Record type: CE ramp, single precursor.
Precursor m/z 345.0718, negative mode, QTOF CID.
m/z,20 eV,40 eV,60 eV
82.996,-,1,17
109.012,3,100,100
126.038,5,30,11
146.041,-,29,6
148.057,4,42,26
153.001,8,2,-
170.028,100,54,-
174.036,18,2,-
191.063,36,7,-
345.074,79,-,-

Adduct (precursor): [M-H]-. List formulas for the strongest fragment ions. 191.063 C10H8FN2O-; 174.036 C10H5FNO-; 170.028 C7H8NO2S-; 148.057 C9H7FN-; 146.041 C9H5FN-; 126.038 C6H8NS-; 82.996 C4H3S-. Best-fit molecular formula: C17H15FN2O3S. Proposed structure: O=C(O)CC(NC(=O)Cc1c[nH]c2cc(F)ccc12)c1cccs1.
